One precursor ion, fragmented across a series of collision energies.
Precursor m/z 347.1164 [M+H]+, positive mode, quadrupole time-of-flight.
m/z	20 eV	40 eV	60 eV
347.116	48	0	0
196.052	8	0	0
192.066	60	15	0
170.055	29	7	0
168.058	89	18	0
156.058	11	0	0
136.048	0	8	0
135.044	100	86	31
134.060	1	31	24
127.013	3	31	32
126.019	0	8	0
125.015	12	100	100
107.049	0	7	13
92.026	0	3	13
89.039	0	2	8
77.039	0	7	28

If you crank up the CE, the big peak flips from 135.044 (C8H7O2+) to 125.015 (C7H6Cl+).
FRAGMENTS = 192.066 C10H10NO3+, 168.058 C9H11ClN+, 156.058 C8H11ClN+, 135.044 C8H7O2+, 134.060 C8H8NO+, 125.015 C7H6Cl+, 107.049 C7H7O+, 77.039 C6H5+
FORMULA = C18H19ClN2O3
NAME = 2-{[(2-chlorophenyl)methyl](methyl)amino}-N-(4-methoxybenzoyl)acetamide
SMILES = COc1ccc(C(=O)NC(=O)CN(C)Cc2ccccc2Cl)cc1
